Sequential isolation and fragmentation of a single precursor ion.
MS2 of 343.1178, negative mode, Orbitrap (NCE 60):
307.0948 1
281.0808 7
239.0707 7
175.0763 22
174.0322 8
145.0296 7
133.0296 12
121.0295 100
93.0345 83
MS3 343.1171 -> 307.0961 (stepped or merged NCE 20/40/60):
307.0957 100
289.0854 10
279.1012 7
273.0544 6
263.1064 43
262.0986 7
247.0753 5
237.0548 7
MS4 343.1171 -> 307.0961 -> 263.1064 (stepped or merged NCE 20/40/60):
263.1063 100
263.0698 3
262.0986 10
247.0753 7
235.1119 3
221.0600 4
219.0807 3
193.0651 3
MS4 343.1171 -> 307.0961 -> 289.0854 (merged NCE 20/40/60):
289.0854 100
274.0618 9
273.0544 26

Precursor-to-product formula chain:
C19H19O6- -(H4O2)-> C19H15O4- -(CO2)-> C18H15O2-
C19H19O6- -(H4O2)-> C19H15O4- -(H2O)-> C19H13O3-
1. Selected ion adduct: [M-H]-
2. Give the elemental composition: C19H20O6
3. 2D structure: CC1CC(=O)C2=C(C1)CC(O)C1(O)C2C(=O)c2cccc(O)c2C1O
4. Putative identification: Elmycin A
